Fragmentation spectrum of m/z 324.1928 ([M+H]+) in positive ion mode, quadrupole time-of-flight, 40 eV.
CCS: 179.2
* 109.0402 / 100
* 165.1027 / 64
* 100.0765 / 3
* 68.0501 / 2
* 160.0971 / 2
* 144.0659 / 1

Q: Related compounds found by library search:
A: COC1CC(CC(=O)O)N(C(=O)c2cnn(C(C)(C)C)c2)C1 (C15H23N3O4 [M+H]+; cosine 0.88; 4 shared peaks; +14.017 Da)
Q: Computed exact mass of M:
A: 323.1845
Q: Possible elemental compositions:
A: C13H26FN3O5 (-0.4 ppm), C9H25N9O2S (+1.0 ppm), C16H31ClFNS (+1.7 ppm), C16H25N3O4 (+3.1 ppm), C16H26ClN5 (-6.7 ppm); 24 CHNOPSFCl formulas within 10 ppm
Q: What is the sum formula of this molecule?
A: C16H25N3O4
Q: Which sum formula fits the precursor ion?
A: C16H26N3O4+
Q: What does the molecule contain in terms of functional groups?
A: carboxylic acid; amide; methoxy; pyrrolidine; pyrazole
Q: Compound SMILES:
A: COC1CC(CC(=O)O)N(C(=O)c2cnn(CC(C)C)c2C)C1
